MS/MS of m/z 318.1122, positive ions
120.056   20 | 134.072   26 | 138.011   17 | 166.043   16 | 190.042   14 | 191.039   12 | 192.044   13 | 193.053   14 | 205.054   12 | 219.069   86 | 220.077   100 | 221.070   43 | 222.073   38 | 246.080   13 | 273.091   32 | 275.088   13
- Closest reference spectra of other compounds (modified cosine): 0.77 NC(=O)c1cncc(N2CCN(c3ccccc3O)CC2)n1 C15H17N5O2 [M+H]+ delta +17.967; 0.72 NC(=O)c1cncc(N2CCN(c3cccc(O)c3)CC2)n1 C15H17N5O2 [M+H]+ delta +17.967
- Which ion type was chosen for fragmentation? [M+H]+
- If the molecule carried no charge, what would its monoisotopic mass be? 317.1043
- Deduce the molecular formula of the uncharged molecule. C15H16ClN5O
- What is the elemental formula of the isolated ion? C15H17ClN5O+
- What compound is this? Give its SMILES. NC(=O)c1cncc(N2CCN(c3ccc(Cl)cc3)CC2)n1
- Instrument: Bruker timsTOF Pro 2
- Energy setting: 40 eV
- Collision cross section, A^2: 176.4
